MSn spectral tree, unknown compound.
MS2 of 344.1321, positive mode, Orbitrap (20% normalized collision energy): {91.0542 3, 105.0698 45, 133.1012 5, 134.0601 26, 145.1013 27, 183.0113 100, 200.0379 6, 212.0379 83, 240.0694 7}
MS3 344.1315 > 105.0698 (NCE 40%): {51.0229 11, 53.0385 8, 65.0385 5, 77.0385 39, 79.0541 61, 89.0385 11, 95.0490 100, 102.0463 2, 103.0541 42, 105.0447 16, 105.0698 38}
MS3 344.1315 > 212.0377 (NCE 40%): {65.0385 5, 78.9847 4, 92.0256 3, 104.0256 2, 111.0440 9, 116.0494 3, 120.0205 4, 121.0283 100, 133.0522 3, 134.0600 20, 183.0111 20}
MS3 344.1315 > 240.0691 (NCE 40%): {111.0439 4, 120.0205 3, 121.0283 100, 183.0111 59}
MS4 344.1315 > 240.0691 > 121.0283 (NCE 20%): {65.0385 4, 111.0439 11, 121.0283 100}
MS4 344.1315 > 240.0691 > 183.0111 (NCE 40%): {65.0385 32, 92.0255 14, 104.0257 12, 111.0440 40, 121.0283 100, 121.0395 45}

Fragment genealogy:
C19H22NO3S+ -(C10H12)-> C9H10NO3S+
C19H22NO3S+ -(C8H8)-> C11H14NO3S+ -(C3H7N)-> C8H7O3S+
Which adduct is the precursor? [M+H]+. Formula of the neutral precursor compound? C19H21NO3S. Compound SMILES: CC1(C)CN(C(=O)c2ccc(S(C)(=O)=O)cc2)C1c1ccccc1.
